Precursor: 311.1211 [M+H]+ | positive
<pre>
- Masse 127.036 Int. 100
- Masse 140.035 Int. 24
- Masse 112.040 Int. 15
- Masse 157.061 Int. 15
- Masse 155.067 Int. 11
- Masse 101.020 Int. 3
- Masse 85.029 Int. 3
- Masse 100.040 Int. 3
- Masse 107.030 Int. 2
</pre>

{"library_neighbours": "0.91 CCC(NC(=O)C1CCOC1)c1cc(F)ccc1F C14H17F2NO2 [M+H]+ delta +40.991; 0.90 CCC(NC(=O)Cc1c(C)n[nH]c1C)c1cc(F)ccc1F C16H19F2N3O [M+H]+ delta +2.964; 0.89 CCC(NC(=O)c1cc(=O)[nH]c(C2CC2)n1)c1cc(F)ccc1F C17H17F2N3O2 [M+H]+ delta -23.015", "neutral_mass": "310.1129", "formula": "C15H16F2N2O3", "fragments": "157.061 C6H9N2O3+, 155.067 C9H9F2+, 140.035 C6H6NO3+, 127.036 C7H5F2+", "smiles": "CCC(NC(=O)COc1cc(C)on1)c1cc(F)ccc1F", "name": "N-[1-(2,5-difluorophenyl)propyl]-2-[(5-methyl-1,2-oxazol-3-yl)oxy]acetamide", "instrument": "Bruker timsTOF Pro 2", "collision_energy": "20/40/60 eV combined", "ccs": "171.2"}
